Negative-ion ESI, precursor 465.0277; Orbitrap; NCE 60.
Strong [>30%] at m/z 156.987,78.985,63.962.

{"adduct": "[M+Cl]-", "neutral_mass": "430.0588", "formula": "C18H20ClFN2O3S2", "smiles": "CS(=O)(=O)N(CC(=O)NCCSCc1cccc(Cl)c1)c1ccc(F)cc1"}
